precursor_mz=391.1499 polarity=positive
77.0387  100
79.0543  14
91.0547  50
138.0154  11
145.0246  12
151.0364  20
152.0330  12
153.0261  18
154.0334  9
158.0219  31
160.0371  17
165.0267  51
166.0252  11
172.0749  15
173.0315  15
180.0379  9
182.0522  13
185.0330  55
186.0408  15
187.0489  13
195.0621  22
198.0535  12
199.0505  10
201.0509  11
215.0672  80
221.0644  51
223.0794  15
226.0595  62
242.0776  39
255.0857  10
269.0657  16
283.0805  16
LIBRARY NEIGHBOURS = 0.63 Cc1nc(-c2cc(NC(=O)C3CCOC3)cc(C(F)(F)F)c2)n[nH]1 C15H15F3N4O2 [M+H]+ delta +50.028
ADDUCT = [M+H]+
FORMULA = C18H17F3N6O
PRECURSOR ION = C18H18F3N6O+
FRAGMENTS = 226.0595 C10H7F3N3+, 160.0371 C7H5F3N+, 158.0219 C7H3F3N+, 91.0547 C7H7+, 77.0387 C6H5+
DIAGNOSTIC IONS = 77.0387 = phenyl
SMILES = n1c(-c2cc(NC(=O)CCC3(CCC#C)N=N3)cc(C(F)(F)F)c2)n[nH]c1C
INSTRUMENT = Bruker timsTOF Pro 2
COLLISION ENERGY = 60 eV
CCS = 193.5
